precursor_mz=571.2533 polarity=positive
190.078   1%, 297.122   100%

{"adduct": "[2M+Na]+", "neutral_mass": "274.1317", "formula": "C15H18N2O3", "fragments": "297.122 C15H18N2NaO3+", "instrument": "Bruker timsTOF Pro 2", "collision_energy": "60 eV", "ccs": "242.2"}
